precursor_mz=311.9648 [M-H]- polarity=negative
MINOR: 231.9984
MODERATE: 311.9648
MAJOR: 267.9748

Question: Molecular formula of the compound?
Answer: C13H9Cl2NO2S
Question: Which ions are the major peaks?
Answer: 267.9748 C12H8Cl2NS-
Question: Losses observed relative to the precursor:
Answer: CO2 (carbon dioxide) to 267.9748
Question: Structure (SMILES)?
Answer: O=C(O)c1cccnc1SCc1ccc(Cl)cc1Cl
Question: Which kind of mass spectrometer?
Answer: Orbitrap ID-X
Question: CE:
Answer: NCE 15
